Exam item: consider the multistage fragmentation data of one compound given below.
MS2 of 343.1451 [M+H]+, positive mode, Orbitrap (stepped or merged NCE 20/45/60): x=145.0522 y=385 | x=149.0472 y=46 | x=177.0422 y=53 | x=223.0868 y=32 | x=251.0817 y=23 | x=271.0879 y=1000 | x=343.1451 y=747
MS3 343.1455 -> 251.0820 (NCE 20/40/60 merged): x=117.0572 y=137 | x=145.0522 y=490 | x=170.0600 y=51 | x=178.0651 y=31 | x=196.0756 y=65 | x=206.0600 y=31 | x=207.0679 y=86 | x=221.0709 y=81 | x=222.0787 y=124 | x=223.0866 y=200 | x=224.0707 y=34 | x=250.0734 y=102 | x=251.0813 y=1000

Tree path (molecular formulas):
C19H20FN2O3+ -(C4H9FO)-> C15H11N2O2+
Formula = C19H19FN2O3
Smiles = CC(C)(O)COc1ccc2c(Oc3ccc(N)cc3F)ccnc2c1
